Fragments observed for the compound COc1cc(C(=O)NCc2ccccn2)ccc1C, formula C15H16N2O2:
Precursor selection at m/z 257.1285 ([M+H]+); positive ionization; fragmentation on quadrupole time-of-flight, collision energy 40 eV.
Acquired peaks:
77.039 | 0.25 "C6H5+"
91.054 | 1.00 "C7H7+"
92.050 | 0.06 "C6H6N+"
93.070 | 0.05 "C7H9+"
105.034 | 0.04 "C7H5O+"
106.042 | 0.13 "C7H6O+"
121.065 | 0.64 "C8H9O+"
149.060 | 0.90 "C9H9O2+"
Collision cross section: 162.0
